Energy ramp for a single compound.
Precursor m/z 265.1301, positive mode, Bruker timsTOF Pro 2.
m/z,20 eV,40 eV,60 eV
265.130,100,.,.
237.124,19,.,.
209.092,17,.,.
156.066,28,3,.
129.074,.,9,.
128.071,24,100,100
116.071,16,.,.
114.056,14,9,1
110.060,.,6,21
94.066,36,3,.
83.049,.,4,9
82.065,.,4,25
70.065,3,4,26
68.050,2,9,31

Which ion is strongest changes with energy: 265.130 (C12H17N4O3+) at the low end, 128.071 (C6H10NO2+) at the high end.
adduct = [M+H]+
fragments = 156.066 C7H10NO3+, 128.071 C6H10NO2+, 116.071 C5H10NO2+, 114.056 C5H8NO2+, 110.060 C6H8NO+, 94.066 C6H8N+, 82.065 C5H8N+, 70.065 C4H8N+
formula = C12H16N4O3
smiles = O=C(O)C1CCN(C(=O)Cn2cc(C3CC3)nn2)C1
